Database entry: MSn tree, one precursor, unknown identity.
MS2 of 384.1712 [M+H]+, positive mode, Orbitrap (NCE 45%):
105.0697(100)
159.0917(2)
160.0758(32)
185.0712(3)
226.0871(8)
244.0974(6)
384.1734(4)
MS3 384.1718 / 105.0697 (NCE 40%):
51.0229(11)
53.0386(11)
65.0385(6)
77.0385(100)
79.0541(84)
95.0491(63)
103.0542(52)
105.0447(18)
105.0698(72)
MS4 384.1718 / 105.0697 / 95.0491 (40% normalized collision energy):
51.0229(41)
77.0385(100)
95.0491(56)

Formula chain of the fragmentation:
C24H22N3O2+, minus C16H13N3O2 gives C8H9+
Based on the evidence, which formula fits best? C24H21N3O2
Structure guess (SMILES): Cc1cc(NC(=O)c2cccn(Cc3ccccc3C)c2=O)c2ccccc2n1
